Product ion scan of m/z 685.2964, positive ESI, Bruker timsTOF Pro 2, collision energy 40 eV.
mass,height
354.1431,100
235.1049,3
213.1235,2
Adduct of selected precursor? [2M+Na]+. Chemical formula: C17H21N3O4. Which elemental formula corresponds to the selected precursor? C34H42N6NaO8+. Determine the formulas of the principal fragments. 354.1431 C17H21N3NaO4+. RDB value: 9. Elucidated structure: CNC(=O)C1(COC)CCCN1C(=O)COc1ccccc1C#N.
